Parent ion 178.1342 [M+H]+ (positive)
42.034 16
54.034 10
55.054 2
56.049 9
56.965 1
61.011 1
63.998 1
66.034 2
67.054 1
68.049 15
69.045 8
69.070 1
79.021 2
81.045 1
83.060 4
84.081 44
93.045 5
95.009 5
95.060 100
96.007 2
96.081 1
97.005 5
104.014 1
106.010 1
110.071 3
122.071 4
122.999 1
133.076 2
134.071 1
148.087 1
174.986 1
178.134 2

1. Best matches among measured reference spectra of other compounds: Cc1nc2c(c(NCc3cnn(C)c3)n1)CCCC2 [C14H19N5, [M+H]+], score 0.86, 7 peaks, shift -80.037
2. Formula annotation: C10H15N3
3. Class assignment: Organonitrogen compounds / Amines
4. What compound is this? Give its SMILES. Cc1nccnc1N1CCCCC1
5. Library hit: Modaline
6. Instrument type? Orbitrap ID-X
7. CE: 60% (normalized)
